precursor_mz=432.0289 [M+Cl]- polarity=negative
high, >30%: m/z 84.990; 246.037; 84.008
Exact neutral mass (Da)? 397.0596. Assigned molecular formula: C18H14F3NO4S. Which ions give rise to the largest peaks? 246.037 C13H6F2NO2-, 84.990 CF3O-, 84.008 C3H2NO2-. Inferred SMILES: O=C(NCC(O)c1ccc(-c2cccs2)o1)c1ccc(OC(F)(F)F)cc1. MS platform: Orbitrap ID-X. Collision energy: NCE 60%.
